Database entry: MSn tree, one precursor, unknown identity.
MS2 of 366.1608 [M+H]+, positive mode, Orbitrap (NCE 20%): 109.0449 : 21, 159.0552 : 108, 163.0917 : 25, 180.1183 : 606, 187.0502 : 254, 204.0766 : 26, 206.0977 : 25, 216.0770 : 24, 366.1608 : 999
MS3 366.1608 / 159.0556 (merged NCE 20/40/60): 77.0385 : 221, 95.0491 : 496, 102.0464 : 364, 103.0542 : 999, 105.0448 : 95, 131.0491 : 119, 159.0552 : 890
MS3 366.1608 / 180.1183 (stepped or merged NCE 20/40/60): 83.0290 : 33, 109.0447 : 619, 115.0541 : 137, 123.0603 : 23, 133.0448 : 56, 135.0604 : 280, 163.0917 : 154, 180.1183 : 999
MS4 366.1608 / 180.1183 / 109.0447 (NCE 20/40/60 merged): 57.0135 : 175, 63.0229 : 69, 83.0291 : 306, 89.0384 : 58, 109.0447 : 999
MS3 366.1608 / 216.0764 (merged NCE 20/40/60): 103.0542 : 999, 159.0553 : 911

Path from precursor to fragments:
C21H21FN3O2+, minus C12H14FNO gives C9H7N2O+
C21H21FN3O2+, minus C10H6N2O2 gives C11H15FN+, minus C4H9N gives C7H6F+
C21H21FN3O2+, minus C10H11F gives C11H10N3O2+
Formula: C21H20FN3O2
Smiles: O=C(Cc1n[nH]c(=O)c2ccccc12)N1CCCC1Cc1ccc(F)cc1
